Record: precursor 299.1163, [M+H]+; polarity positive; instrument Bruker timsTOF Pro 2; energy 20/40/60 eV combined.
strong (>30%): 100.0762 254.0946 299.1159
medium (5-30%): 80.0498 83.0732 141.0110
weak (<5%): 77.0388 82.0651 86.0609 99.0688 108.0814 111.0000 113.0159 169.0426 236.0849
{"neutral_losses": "CH3NO (formamide (or NH3 + CO)) to 254.0946", "formula": "C14H19ClN2O3", "smiles": "C1(O)CC(C(N)=O)N(CCCOc2ccc(Cl)cc2)C1"}
